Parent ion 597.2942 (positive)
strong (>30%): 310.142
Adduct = [2M+Na]+
Formula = C17H21NO3
Instrument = Bruker timsTOF Pro 2
Collision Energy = stepped 20/40/60 eV
Ccs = 254.0
